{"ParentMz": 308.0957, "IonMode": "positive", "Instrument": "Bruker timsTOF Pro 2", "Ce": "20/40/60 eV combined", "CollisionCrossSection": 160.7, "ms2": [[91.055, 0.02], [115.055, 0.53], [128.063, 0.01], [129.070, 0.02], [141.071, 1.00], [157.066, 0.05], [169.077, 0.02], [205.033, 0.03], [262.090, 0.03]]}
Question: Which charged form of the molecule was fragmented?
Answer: [M+H]+
Question: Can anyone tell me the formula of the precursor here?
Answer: C15H18NO4S+
Question: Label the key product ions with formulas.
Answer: 205.033 C11H9O2S+; 141.071 C11H9+
Question: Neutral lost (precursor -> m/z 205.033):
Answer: C4H9NO2
Question: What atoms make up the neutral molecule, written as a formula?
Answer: C15H17NO4S
Question: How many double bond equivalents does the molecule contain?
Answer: 8
Question: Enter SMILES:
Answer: c1ccc2ccc(C)c(S(=O)(=O)N(C)C(C)C(=O)O)c2c1
